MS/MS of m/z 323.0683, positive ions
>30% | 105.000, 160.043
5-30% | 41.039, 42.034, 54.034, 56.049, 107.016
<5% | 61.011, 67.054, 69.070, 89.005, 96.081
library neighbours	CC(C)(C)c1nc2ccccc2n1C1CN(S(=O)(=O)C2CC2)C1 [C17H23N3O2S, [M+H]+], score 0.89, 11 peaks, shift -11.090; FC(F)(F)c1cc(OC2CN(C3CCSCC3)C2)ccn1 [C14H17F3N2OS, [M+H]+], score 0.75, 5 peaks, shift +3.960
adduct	[M+H]+
candidate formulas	C15H15O6P (+1.2 ppm), C13H17F2O3PS (+1.9 ppm), C17H11ClN4O (-3.5 ppm), C12H13F3N2O3S (+3.5 ppm), C10H10N8O3S (+4.2 ppm); 46 CHNOPSFCl formulas within 5 ppm
formula	C12H13F3N2O3S
fragments	160.043 C6H10NO2S+; 105.000 C3H5O2S+; 56.049 C3H6N+; 54.034 C3H4N+; 41.039 C3H5+
groups	sulfonamide; pyridine; trifluoromethyl
smiles	O=S(=O)(C1CC1)N1CC(Oc2ccnc(C(F)(F)F)c2)C1
instrument	Orbitrap ID-X
collision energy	NCE 30%
